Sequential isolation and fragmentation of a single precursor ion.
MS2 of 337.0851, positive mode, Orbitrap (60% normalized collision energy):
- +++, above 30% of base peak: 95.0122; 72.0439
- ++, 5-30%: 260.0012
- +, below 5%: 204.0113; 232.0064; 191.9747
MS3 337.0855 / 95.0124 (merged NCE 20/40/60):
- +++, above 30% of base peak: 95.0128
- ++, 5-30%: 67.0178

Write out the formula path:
C15H17N2O5S+, minus C10H14N2O3S gives C5H3O2+
The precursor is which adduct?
[M+H]+
State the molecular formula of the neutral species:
C15H16N2O5S
SMILES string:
COC(=O)c1c(NC(=O)c2ccco2)sc(C(=O)N(C)C)c1C
